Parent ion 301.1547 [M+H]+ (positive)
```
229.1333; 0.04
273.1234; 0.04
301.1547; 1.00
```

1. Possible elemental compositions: C17H20N2O3 (+0.1 ppm), C8H22FN6O3P (-0.3 ppm), C10H26ClN4O2P (-2.6 ppm), C12H21ClN6O (+3.0 ppm), C12H23F3N2OS (-3.0 ppm); 15 CHNOPSFCl formulas within 5 ppm
2. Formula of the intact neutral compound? C17H20N2O3
3. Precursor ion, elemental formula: C17H21N2O3+
4. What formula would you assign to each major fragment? 273.1234 C15H17N2O3+, 229.1333 C14H17N2O+
5. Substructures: ester; benzene ring; pyridine; morpholine
6. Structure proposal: CCOC(=O)c1cnc2ccc(C)cc2c1N1CCOCC1
7. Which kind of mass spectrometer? Orbitrap ID-X
8. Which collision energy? NCE 20%
